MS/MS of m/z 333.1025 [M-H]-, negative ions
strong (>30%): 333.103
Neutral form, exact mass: 334.1100
Which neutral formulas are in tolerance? C15H18N4O3S (-0.6 ppm), C14H20ClFN2O4 (+0.6 ppm), C12H22ClF3N2OS (+1.3 ppm), C11H21ClF2N2O5 (-2.8 ppm), C13H25Cl2FO4 (-4.8 ppm); 40 CHNOPSFCl formulas within 5 ppm
Give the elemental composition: C15H18N4O3S
MS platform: Orbitrap ID-X
Energy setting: NCE 20
